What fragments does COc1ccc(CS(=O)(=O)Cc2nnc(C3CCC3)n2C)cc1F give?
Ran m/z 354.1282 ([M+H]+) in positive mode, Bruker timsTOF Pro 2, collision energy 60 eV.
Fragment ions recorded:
77.0391 14
97.0642 13
105.0339 10
122.0718 100
124.0875 36
136.0874 37
139.0558 54
150.1030 92
